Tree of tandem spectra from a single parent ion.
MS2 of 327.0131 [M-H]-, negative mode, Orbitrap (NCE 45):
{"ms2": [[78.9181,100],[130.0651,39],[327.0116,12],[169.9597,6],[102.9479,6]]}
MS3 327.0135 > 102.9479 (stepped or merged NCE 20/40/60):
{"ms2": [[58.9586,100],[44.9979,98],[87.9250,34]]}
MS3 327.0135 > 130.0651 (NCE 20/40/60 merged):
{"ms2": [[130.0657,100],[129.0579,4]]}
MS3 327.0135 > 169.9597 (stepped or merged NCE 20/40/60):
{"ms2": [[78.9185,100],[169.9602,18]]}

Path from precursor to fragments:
C16H12BrN2O- -(C10H7NO)-> C6H5BrN-
Q: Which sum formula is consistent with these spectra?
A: C16H13BrN2O
Q: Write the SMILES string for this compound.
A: C1=NN(c2ccc(Br)cc2)C(=O)C1c1ccc(C)cc1
